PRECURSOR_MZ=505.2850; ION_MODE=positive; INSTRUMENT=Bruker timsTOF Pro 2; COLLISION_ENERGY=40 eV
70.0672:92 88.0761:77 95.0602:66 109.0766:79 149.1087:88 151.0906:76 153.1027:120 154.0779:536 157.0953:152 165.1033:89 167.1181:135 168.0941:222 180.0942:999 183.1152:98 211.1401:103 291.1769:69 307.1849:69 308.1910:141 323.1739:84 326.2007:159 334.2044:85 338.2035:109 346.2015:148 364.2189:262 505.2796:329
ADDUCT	[2M+H]+
FORMULA	C12H17FN4O
SMILES	CCc1ncnc(N2CC(NC3COC3)C2)c1F
NAME	1-(6-ethyl-5-fluoropyrimidin-4-yl)-N-(oxetan-3-yl)azetidin-3-amine
